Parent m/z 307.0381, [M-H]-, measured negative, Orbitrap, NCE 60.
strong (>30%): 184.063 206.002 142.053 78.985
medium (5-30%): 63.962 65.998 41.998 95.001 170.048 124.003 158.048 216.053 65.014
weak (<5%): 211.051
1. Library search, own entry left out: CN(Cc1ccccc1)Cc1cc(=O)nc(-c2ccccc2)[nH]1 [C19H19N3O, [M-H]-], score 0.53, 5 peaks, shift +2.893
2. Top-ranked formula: C13H12N2O5S
3. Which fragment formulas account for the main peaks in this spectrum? 142.053 C9H6N2-, 78.985 CH3O2S-, 63.962 O2S-
4. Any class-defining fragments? 41.998 = cyanate
5. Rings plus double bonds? 9
6. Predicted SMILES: COC(=O)c1c(S(C)(=O)=O)[nH]c(-c2ccccc2)nc1=O
